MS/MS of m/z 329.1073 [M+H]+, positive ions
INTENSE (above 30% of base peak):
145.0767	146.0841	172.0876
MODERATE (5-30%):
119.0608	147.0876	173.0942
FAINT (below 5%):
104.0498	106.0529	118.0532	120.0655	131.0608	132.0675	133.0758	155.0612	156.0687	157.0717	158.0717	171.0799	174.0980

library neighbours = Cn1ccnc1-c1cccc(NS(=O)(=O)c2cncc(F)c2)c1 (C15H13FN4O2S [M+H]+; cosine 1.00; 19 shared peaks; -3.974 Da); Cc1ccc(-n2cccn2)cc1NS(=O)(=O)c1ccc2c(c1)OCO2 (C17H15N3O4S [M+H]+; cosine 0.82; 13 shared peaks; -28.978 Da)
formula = C16H16N4O2S
fragments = 172.0876 C10H10N3+; 156.0687 C10H8N2+; 145.0767 C9H9N2+
smiles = Cc1ccc(S(=O)(=O)Nc2cccc(-c3nccn3C)c2)cn1
instrument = Bruker timsTOF Pro 2
collision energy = 60 eV
ccs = 173.4
